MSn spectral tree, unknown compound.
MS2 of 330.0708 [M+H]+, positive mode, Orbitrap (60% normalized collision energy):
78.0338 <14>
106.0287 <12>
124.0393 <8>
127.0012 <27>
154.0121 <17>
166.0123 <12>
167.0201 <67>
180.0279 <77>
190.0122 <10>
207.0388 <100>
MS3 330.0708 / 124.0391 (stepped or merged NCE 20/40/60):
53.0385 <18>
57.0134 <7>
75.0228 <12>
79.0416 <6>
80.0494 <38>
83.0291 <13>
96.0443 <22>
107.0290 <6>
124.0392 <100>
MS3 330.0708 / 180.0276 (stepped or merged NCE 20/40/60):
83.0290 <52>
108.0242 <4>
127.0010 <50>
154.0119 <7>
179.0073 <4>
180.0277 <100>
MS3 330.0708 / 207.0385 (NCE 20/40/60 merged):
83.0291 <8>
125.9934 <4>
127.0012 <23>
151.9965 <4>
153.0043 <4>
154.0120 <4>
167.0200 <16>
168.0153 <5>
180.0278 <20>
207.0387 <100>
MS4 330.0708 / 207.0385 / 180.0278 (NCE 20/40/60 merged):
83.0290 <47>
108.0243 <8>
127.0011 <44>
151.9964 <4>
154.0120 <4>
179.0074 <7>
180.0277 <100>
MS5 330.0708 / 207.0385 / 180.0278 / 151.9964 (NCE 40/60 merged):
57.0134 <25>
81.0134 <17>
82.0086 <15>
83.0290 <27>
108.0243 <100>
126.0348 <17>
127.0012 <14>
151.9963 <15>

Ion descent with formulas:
C16H13FN3O2S+, minus C10H7FN2S gives C6H6NO2+
C16H13FN3O2S+, minus C7H6N2O2 gives C9H7FNS+
C16H13FN3O2S+, minus C6H5NO2 gives C10H8FN2S+, minus CHN gives C9H7FNS+, minus C2H4 gives C7H3FNS+
Formula: C16H12FN3O2S
Smiles: c1ccc(C(=O)OC2CN(c3nc4ccc(F)cc4s3)C2)cn1
